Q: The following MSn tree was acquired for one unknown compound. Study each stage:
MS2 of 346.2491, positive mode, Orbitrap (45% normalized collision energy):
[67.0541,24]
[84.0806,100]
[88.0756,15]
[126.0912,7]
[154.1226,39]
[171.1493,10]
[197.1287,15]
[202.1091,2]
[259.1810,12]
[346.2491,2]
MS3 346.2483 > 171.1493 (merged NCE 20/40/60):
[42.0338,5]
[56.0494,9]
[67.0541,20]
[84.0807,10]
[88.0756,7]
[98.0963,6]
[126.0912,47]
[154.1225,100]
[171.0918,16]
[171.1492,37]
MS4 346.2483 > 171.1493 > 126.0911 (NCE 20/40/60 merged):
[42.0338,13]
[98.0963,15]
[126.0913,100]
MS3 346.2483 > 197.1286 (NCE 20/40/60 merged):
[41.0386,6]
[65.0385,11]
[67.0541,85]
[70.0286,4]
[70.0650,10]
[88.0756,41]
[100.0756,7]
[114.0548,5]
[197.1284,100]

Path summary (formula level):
C20H32N3O2+ -(C11H13NO)-> C9H19N2O+ -(C2H7N)-> C7H12NO+
C20H32N3O2+ -(C10H15N)-> C10H17N2O2+
Adduct	[M+H]+
Formula	C20H31N3O2
Smiles	c1cc(C(C)(C)C)ccc1NC(=O)NCC1(N2CCOCC2)CCC1
